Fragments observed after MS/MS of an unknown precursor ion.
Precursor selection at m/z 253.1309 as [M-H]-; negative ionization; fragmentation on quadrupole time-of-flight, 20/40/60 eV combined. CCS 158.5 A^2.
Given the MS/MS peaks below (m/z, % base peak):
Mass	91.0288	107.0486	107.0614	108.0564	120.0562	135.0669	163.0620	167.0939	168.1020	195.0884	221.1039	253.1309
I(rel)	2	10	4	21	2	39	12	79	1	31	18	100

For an [M-H]- ion, the uncharged species has mass 253.1309 + 1.0073 = 254.1382 Da.
10 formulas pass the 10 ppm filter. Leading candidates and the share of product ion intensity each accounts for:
C11H18N4O3 +1.1 ppm, 100%
C9H23N2O4P -5.4 ppm, 86%
C10H22O7 +6.4 ppm, 82%
C9H15FN8 -8.6 ppm, 78%
The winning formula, C11H18N4O3, shows a +1.1 ppm deviation and RDBE 5.
Fragment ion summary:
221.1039 C10H13N4O2-, loss of methanol (CH4O)
195.0884 C8H11N4O2-, loss of C3H6O
167.0939 C7H11N4O-, loss of C4H6O2
163.0620 C7H7N4O-, loss of C4H10O2
135.0669 C6H7N4-, loss of C5H10O3
108.0564 C5H6N3-, loss of C6H11NO3
107.0614 C6H7N2-, loss of C5H10N2O3
For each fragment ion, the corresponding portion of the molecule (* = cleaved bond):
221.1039 *C1CN(C(=O)C(C)(C)O)CC1c1c[nH]nn1
195.0884 *C(=O)N1CC(OC)C(c2c[nH]nn2)C1
167.0939 *N1CC(OC)C(c2c[nH]nn2)C1
163.0620 *C(=O)N1CC(*)C(c2c[nH]nn2)C1
With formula C11H18N4O3, the structure that explains the spectrum is CC(C)(O)C(=O)N1CC(OC)C(c2c[nH]nn2)C1.
